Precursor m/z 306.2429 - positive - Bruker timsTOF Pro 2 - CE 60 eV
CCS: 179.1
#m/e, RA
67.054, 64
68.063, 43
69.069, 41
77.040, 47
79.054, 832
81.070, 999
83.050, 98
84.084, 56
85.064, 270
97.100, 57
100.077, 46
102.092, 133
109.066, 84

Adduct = [M+H-H2O]+
Neutral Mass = 323.2460
Formula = C19H33NO3
Fragments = 102.092 C5H12NO+; 85.064 C5H9O+; 83.050 C5H7O+; 81.070 C6H9+; 79.054 C6H7+
Groups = amide, alcohol
Smiles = CC1CCC(N(CC2CCCO2)C(=O)CC2(O)CCCC2)CC1
